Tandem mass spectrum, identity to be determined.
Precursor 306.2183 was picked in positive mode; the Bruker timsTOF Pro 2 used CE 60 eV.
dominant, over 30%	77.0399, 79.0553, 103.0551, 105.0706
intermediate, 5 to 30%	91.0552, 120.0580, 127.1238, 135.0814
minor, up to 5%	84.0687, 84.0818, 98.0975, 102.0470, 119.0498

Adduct [M+H]+ -> M = 306.2183 - 1.0073 = 305.2110 Da
Mass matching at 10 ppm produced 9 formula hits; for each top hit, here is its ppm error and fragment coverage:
C17H27N3O2 +2.3 ppm, 100%
C10H24FN9O +7.3 ppm, 41%
C12H25F2N7 -9.6 ppm, 30%
Fragment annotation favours C17H27N3O2, with a +2.3 ppm error and RDBE of 6.
Interpretation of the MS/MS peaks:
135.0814 C9H11O+, loss of C8H17N3O
127.1238 C7H15N2+, loss of C10H13NO2
120.0580 C6H6N3+, loss of C11H22O2
105.0706 C8H9+, loss of C9H19N3O2
103.0551 C8H7+, loss of C9H21N3O2
79.0553 C6H7+, loss of C11H21N3O2
77.0399 C6H5+, loss of C11H23N3O2; phenyl
Bond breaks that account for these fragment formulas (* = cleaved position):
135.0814 *C(C)c1ccccc1OC
127.1238 *C(CC)N1CCN(*)CC1
105.0706 *c1ccccc1C(*)C
103.0551 *c1ccccc1C(*)C
The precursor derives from 2-{4-[1-(2-methoxyphenyl)ethyl]piperazin-1-yl}butanamide (C17H27N3O2), SMILES CCC(C(N)=O)N1CCN(C(C)c2ccccc2OC)CC1.
Isomeric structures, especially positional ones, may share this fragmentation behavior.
